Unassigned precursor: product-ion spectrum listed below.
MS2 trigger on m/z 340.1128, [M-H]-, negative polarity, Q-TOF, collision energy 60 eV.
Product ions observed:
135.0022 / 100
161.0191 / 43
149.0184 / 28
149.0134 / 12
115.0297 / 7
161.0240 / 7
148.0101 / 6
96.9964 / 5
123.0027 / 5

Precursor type [M-H]-; M(neutral) = 340.1128 + 1.0073 = 341.1201 Da.
64 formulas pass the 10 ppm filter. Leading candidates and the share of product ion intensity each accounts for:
C9H21FN7O2PS +0.5 ppm, 97%
C18H19N3O2S +0.8 ppm, 98%
C17H21ClFNO3 +2.0 ppm, 97%
C16H21FNO4P +2.5 ppm, 97%
C15H20FN3O3S -2.5 ppm, 95%
Equal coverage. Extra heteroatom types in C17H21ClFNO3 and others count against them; C18H19N3O2S stands (+0.8 ppm, RDBE 11).
Reading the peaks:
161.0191 C8H5N2S-, loss of C10H13NO2
149.0184 C7H5N2S-, loss of C11H13NO2
148.0101 C7H4N2S-, loss of C11H14NO2
Fragments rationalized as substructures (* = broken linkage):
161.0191 *Cn1ccc(-c2ccsc2)n1
149.0184 *n1ccc(-c2ccsc2)n1
148.0101 *n1ccc(-c2ccsc2)n1
The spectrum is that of N-{[3-(methoxymethyl)phenyl]methyl}-2-[3-(thiophen-3-yl)-1H-pyrazol-1-yl]acetamide, C18H19N3O2S, SMILES COCc1cccc(CNC(=O)Cn2ccc(-c3ccsc3)n2)c1.
